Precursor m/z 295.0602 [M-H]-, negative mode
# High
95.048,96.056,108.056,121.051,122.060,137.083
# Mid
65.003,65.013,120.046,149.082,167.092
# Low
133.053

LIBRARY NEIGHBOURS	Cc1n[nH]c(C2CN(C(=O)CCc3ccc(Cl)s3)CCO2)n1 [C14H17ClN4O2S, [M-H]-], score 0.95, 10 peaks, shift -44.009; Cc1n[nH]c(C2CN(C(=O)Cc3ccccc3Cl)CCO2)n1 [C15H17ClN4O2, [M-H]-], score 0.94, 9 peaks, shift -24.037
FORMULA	C12H13ClN4O3
SMILES	Cc1n[nH]c(C2CN(C(=O)c3ccc(Cl)o3)CCO2)n1
INSTRUMENT	Bruker timsTOF Pro 2
COLLISION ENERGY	60 eV
CCS	166.6
